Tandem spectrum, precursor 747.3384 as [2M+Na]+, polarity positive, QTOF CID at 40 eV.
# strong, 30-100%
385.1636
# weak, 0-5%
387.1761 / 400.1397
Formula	C21H22N4O2
